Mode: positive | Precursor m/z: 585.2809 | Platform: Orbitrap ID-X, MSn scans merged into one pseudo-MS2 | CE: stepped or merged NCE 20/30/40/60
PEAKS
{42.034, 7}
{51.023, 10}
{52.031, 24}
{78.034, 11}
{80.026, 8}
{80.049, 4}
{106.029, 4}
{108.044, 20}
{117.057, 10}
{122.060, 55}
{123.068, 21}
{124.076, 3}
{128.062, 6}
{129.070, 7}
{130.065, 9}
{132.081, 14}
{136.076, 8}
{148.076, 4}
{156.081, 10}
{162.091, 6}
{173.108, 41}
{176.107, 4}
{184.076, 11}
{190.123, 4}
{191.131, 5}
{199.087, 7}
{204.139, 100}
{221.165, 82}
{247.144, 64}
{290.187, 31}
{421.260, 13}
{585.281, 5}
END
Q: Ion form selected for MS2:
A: [M+H]+
Q: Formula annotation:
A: C32H36N6O5
Q: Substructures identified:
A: amide, methoxy, nitro, urea, benzene ring, pyridine, indole
Q: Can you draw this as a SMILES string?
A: COc1ccc(C2(CNC(=O)C(C)(Cc3c[nH]c4ccccc34)NC(=O)Nc3ccc([N+](=O)[O-])cc3)CCCCC2)nc1
